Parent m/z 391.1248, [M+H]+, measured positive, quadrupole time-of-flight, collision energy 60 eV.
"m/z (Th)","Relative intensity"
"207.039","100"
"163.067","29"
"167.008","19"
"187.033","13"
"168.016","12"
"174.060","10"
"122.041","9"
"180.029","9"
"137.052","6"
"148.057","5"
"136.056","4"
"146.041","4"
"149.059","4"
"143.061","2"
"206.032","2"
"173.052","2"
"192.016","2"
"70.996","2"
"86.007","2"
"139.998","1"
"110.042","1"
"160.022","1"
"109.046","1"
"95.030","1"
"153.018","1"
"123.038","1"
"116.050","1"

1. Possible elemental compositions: C18H19FN4O3S (+3.4 ppm), C18H14N8O3 (-3.5 ppm), C16H21F2N2O5P (+4.9 ppm), C12H24F2N4O4S2 (-8.2 ppm), C20H20F2N2O2S (-9.8 ppm); 154 CHNOPSFCl formulas within 10 ppm
2. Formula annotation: C18H19FN4O3S
3. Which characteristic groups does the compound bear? amide; benzene ring; thiazole; aryl fluoride
4. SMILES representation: CC(=O)N(c1nc(Cn2c(C(C)(C)C)noc2=O)cs1)c1ccccc1F
